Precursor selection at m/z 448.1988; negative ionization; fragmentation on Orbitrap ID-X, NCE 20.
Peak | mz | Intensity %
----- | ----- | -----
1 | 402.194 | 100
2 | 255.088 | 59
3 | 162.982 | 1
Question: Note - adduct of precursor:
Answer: [M+HCOO]-
Question: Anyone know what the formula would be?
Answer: C23H25N5O2
Question: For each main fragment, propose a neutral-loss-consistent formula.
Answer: 402.194 C23H24N5O2-, 255.088 C13H11N4O2-
Question: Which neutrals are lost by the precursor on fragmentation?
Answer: CH2O2 (formic acid from the adduct) to 402.194
Question: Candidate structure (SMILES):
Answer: c1c(C)cc(C)c(N2CC(C(=O)NCc3ccnc(-n4ccnc4)c3)CC2=O)c1C
